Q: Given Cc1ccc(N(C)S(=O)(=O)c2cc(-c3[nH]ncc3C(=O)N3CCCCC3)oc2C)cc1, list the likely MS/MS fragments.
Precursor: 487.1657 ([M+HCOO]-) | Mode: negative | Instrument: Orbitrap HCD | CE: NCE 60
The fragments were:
ABUNDANT (over 30%): 145.040	172.027	257.116 | LESS ABUNDANT (5 to 30%): 120.081 [C8H10N-]	144.032	147.032	176.071	204.077	214.097	256.108 [C14H14N3O2-]	258.123 | LOW ABUNDANCE (up to 5%): 128.037	160.063	173.071	174.042	272.104
